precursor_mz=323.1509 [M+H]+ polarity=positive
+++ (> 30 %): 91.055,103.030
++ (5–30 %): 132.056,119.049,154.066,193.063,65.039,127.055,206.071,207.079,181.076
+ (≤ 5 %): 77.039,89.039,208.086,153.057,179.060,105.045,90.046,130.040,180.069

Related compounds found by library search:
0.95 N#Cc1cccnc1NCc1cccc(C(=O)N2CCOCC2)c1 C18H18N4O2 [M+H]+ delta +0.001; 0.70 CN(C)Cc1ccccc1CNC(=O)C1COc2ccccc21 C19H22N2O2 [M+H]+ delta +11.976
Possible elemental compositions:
C18H18N4O2 (+2.0 ppm), C10H19F5N4O2 (+2.5 ppm), C10H22F4N4OS (-4.4 ppm), C13H19ClN8 (+4.7 ppm); 39 CHNOPSFCl formulas within 10 ppm
Which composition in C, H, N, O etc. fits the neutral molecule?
C18H18N4O2
Parent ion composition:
C18H19N4O2+
Which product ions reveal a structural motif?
91.055 = benzyl/tropylium; 77.039 = phenyl
Total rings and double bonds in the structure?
12
Which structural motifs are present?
amide, nitrile, benzene ring, pyridine, morpholine
Proposed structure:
N#Cc1ccc(NCc2cccc(C(=O)N3CCOCC3)c2)nc1
Which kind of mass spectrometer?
Bruker timsTOF Pro 2
Which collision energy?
60 eV
Collision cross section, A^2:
182.3
